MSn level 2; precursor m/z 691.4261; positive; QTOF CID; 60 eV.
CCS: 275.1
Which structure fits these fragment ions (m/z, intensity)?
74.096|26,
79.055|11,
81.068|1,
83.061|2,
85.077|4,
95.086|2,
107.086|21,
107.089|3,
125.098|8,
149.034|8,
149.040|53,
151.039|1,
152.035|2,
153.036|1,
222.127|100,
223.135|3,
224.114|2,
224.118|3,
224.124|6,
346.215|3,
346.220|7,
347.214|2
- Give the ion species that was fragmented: [2M+H]+
- MolecularFormula: C16H31N3O3S
- Formula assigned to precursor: C32H63N6O6S2+
- Substructure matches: amide; sulfonamide; piperazine
- Annotation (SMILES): CCN(CC)S(=O)(=O)N1CCN(C(=O)CCC2CCCC2)CC1
